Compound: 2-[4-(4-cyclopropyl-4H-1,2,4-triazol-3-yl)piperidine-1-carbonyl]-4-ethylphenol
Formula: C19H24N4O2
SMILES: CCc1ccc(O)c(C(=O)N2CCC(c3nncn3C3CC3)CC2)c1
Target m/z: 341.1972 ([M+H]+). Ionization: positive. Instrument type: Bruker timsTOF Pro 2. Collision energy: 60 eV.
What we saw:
peak_list = [(77.0395, 40), (82.0657, 50), (91.0546, 28), (96.0561, 26), (103.0551, 30), (108.0562, 6), (110.0719, 31), (121.0652, 9), (122.0720, 10), (136.0880, 22), (137.0845, 8), (149.0612, 100), (151.0986, 22), (176.1191, 22), (191.1300, 14), (193.1460, 57)]
Ion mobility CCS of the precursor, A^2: 183.4
